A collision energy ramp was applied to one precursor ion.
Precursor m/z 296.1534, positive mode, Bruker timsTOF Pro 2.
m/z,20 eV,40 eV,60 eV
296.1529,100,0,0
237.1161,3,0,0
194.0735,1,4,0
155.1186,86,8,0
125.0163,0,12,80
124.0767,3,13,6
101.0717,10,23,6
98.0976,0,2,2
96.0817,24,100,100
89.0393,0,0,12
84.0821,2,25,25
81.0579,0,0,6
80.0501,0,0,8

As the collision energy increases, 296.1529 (C15H23ClN3O+) gives way to 96.0817 (C6H10N+) as the dominant ion.
adduct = [M+H]+
formula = C15H22ClN3O
name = 2-(4-{[(2-chlorophenyl)methyl]amino}piperidin-1-yl)-N-methylacetamide
smiles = Clc1ccccc1CNC1CCN(CC(=O)NC)CC1
